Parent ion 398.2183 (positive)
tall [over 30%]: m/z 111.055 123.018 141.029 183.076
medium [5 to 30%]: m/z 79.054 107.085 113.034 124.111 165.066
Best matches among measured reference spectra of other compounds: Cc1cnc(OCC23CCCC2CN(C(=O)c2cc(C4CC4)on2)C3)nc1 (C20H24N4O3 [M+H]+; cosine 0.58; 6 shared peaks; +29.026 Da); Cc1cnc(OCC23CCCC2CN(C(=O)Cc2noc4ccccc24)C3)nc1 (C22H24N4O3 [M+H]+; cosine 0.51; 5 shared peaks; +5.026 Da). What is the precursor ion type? [M+H]+. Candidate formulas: C13H31N7O5S (+0.7 ppm), C21H27N5O3 (-0.9 ppm), C20H31NO7 (+2.4 ppm), C18H33F2NO4S (+3.0 ppm), C11H28ClF4N9 (+4.5 ppm); 27 CHNOPSFCl formulas within 5 ppm. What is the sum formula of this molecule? C21H27N5O3. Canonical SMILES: Cc1cnc(OCC23CCCC2CN(C(=O)c2ccc(=O)n(C(C)C)n2)C3)nc1. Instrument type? Orbitrap ID-X. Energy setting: NCE 60.
